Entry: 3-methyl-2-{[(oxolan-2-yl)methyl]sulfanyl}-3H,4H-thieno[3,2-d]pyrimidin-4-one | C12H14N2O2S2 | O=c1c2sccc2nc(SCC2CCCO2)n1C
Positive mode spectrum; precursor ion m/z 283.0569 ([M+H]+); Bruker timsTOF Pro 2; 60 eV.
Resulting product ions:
69.9757 3.0%
93.0460 12.6%
95.9912 45.1%
98.0071 4.2%
110.0065 6.9%
111.0017 15.5%
126.0011 6.9%
135.9858 5.9%
136.0221 8.0%
137.0172 11.4%
138.0016 2.9%
139.9626 3.3%
149.9889 5.7%
165.0127 100.0%
167.9579 21.3%
CCS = 157.3
